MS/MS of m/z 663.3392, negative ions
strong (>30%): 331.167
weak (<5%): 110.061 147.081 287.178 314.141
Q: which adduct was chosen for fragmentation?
[2M-H]-
Formula:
C18H24N2O4
What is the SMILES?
COc1cccc2c1CCN(C(=O)C1CCC(C(=O)O)NC1)CC2
Instrument:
Bruker timsTOF Pro 2
CE:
20/40/60 eV combined
Collision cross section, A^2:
255.4
